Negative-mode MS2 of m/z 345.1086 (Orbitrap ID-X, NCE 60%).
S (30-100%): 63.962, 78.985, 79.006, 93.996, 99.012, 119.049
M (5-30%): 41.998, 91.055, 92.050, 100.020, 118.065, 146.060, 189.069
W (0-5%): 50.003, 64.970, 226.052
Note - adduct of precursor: [M-H]-. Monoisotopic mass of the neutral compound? 346.1174. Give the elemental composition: C12H21F3N2O4S. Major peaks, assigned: 93.996 CH4NO2S-, 92.050 C6H6N-, 79.006 C4HNO-, 78.985 CH3O2S-, 63.962 O2S-, 50.003 C3N-, 41.998 CNO-. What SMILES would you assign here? C(F)(F)(F)CCC(=O)NCC1(OC)CCN(S(C)(=O)=O)CC1.
